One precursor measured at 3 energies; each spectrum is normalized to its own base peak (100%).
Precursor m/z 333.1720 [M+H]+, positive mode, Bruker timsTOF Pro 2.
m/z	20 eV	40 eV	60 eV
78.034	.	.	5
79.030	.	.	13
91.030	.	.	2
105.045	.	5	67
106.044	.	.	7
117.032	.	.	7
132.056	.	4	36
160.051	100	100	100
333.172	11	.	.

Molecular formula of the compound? C20H20N4O
Give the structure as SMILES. Cc1nn2cccnc2c1C(=O)NCC1CC12CCc1ccccc12
